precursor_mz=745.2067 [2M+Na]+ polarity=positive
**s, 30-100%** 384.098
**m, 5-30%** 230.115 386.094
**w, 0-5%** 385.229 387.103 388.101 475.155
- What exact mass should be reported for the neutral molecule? 361.1081
- Chemical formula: C19H20ClNO4
- Functional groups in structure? amide; phenol; methoxy; benzene ring; aryl chloride
- Translate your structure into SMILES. COc1cc2c(cc1OC)CCN(C(=O)c1cc(Cl)ccc1O)CC2
- Instrument: Bruker timsTOF Pro 2
- Which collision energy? 40 eV
- CCS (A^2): 257.3
